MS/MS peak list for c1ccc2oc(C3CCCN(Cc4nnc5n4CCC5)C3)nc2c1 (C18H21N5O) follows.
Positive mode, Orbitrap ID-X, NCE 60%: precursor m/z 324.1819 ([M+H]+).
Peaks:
dominant [> 30 %]:
146.0598 [C9H8NO+] 172.0756 [C11H10NO+] 215.1179 [C13H15N2O+]
intermediate [5–30 %]:
70.0650 [C4H8N+] 96.0806 [C6H10N+] 110.0711 [C5H8N3+] 186.0913 [C12H12NO+]
